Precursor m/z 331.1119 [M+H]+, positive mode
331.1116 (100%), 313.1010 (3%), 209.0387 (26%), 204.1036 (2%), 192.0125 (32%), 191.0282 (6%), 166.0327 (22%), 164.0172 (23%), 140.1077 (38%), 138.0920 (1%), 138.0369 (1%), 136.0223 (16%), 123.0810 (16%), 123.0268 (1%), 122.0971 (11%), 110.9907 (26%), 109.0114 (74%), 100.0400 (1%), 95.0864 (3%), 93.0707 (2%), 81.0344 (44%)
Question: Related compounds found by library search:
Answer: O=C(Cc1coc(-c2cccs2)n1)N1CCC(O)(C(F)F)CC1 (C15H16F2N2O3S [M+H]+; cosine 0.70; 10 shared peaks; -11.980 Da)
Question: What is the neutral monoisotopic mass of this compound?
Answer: 330.1038
Question: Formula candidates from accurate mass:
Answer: C17H18N2O3S (+2.5 ppm), C22H15FO2 (-3.0 ppm), C11H23ClN2O5S (+9.1 ppm), C13H22Cl2F2N2O (-9.4 ppm); 75 CHNOPSFCl formulas within 10 ppm
Question: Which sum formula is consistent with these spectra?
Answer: C17H18N2O3S
Question: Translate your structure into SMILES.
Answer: CC(CCc1ccco1)NC(=O)Cc1coc(-c2cccs2)n1
Question: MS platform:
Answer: Bruker timsTOF Pro 2
Question: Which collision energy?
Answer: stepped 20/40/60 eV
Question: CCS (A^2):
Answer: 175.5
